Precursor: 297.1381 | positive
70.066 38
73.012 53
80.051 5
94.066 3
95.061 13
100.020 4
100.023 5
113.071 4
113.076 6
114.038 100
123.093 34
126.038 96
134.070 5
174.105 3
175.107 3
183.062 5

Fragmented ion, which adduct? [M+H]+
Identify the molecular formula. C13H20N4O2S
Exercise: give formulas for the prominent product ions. 134.070 C7H8N3+; 126.038 C6H8NS+; 123.093 C7H11N2+; 114.038 C5H8NS+; 113.071 C5H9N2O+; 100.023 C4H6NS+; 95.061 C5H7N2+; 70.066 C4H8N+
Informative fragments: 70.066 = pyrrolinium (proline/pyrrolidine immonium)
Functional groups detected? amide, urea, pyrrolidine, thiazole
Proposed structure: Cc1cnc(CCN(C)C(=O)C2CCCN2C(N)=O)s1
Putative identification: (2S)-N2-methyl-N2-[2-(5-methyl-1,3-thiazol-2-yl)ethyl]pyrrolidine-1,2-dicarboxamide
Instrument: Bruker timsTOF Pro 2
Energy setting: 60 eV
CCS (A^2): 161.6
